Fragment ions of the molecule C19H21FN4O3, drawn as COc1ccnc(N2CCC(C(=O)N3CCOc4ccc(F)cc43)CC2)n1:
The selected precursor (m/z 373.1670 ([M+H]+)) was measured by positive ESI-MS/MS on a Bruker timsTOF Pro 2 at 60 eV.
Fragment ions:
82.029 <8> = C4H4NO+; 95.061 <9> = C5H7N2+; 108.045 <6> = C6H6NO+; 109.040 <78>; 123.092 <5> = C7H11N2+; 124.055 <9> = C7H7FN+; 138.067 <100>; 148.054 <4> = C9H7FN+; 150.068 <12>; 152.051 <9> = C8H7FNO+; 152.082 <7>; 162.068 <5>; 163.074 <4>; 164.083 <64>; 176.083 <14>; 178.098 <12>; 190.098 <15>; 192.114 <25>
